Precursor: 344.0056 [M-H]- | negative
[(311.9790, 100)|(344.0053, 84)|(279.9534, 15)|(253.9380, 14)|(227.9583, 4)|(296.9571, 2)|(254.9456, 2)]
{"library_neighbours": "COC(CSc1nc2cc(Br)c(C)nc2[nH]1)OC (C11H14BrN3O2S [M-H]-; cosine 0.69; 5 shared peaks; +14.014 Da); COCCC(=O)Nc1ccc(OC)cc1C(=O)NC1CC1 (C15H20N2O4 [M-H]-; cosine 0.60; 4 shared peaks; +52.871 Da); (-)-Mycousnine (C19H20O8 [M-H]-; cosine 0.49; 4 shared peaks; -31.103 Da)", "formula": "C12H13BrFN3O3", "precursor_ion": "C12H12BrFN3O3-", "smiles": "COCC(OC)C(=O)Nc1nc2cc(Br)c(F)cc2[nH]1", "instrument": "Bruker timsTOF Pro 2", "collision_energy": "20 eV", "ccs": "170.0"}
